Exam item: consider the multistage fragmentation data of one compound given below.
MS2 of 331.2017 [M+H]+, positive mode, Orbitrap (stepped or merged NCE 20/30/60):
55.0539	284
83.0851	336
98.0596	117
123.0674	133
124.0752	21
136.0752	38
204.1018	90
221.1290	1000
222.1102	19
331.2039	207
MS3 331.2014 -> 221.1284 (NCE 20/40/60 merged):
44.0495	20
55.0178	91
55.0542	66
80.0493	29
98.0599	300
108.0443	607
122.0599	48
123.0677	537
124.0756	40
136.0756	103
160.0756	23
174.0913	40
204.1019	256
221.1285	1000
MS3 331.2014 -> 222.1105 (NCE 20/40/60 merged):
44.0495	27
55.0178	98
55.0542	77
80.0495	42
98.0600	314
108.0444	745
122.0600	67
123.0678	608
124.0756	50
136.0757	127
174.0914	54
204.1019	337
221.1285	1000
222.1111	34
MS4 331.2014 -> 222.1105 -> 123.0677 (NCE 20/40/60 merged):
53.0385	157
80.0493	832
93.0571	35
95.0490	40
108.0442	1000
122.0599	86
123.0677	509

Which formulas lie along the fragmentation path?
C19H27N2O3+ -(C7H10O)-> C12H17N2O2+
- Formula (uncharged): C19H26N2O3
- What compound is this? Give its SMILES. COc1ccc(N2CC(CNC(=O)C3CCCCC3)CC2=O)cc1
